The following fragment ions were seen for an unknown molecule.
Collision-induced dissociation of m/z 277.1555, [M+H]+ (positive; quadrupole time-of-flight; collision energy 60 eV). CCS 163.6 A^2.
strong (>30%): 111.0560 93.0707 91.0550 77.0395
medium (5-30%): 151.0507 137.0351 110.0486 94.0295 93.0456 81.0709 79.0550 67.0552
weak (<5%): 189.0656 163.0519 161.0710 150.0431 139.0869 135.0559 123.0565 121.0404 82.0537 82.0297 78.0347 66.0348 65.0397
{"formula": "C15H20N2O3", "smiles": "CCOc1cccnc1NC(=O)C1OCC2CCCC21"}
